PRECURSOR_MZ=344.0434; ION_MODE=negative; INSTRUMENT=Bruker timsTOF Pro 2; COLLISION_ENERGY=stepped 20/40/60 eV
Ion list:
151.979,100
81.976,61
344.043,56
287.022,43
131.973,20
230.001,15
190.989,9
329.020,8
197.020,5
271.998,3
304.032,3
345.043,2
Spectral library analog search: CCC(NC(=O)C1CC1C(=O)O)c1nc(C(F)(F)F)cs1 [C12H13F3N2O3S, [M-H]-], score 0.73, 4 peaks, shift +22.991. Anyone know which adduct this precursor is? [M-H]-. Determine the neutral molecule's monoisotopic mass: 345.0507. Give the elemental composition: C12H10F3N5O2S. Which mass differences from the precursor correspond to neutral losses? CH3 (a methyl radical) to 329.020. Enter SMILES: Cn1c(=O)c2c(ncn2Cc2nc(C(F)(F)F)cs2)n(C)c1=O.
